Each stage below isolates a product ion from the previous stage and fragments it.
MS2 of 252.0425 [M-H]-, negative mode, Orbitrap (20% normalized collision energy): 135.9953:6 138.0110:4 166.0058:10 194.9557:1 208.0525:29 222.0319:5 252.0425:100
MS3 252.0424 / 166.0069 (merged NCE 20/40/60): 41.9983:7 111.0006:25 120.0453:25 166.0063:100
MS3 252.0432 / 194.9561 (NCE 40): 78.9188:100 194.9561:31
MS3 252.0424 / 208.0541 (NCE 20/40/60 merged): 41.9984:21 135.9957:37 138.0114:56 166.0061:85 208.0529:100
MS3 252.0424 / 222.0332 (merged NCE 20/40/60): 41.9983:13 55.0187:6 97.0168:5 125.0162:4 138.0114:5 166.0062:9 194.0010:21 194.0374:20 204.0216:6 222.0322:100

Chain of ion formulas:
C12H11ClNO3-, minus C4H6O2 gives C8H5ClNO-
C12H11ClNO3-, minus CO2 gives C11H11ClNO-
C12H11ClNO3-, minus CH2O gives C11H9ClNO2-
{"formula": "C12H12ClNO3", "smiles": "O=C(O)C1CC(=O)N(Cc2ccc(Cl)cc2)C1"}
